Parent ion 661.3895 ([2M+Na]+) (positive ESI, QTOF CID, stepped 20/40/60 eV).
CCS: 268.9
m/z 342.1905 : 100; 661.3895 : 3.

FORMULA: C16H25N5O2
FRAGMENTS: 342.1905 C16H25N5NaO2+
RDBE: 7
